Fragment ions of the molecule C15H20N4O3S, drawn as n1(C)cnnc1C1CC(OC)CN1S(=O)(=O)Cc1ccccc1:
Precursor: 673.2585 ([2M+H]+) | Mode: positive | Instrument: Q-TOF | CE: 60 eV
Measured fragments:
Intense: m/z 91.0541 174.1030
Moderate: m/z 84.0540
Faint: m/z 110.0698 158.0931 159.0914 190.1243
CCS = 244.1
